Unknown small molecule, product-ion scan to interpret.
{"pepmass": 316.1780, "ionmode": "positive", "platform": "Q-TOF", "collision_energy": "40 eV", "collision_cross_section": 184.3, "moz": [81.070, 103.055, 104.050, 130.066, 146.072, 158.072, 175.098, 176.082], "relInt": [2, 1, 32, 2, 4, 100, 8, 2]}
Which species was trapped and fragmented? [M+H]+
Chemical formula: C16H21N5O2
Predicted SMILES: O=C(NCc1nc(-c2ccccc2)n[nH]1)NC1CCC(O)CC1
